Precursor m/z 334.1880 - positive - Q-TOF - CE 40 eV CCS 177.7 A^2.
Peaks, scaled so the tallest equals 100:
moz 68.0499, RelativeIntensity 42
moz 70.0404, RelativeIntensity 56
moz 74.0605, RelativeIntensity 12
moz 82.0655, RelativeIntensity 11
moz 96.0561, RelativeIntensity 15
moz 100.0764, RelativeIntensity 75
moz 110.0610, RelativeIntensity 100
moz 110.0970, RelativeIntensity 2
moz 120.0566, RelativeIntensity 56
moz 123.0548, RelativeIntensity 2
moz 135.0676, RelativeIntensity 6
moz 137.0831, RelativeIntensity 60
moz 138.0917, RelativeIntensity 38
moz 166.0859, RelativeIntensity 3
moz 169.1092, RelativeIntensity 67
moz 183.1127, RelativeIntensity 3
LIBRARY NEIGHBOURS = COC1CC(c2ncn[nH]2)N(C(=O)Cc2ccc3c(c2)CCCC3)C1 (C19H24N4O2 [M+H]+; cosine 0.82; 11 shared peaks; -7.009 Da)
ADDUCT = [M+H]+
NEUTRAL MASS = 333.1801
CANDIDATE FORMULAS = C8H25ClFN9O2 (+1.0 ppm), C16H23N5O3 (+1.9 ppm), C16H31NO2S2 (+3.3 ppm), C12H27F3N3O2P (+4.3 ppm), C11H24ClN9O (+4.5 ppm); 23 CHNOPSFCl formulas within 10 ppm
FORMULA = C16H23N5O3
FRAGMENTS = 169.1092 C7H13N4O+; 110.0610 C6H8NO+; 100.0764 C5H10NO+
SMILES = CCc1noc(CC)c1CC(=O)N1CC(OC)CC1c1ncn[nH]1
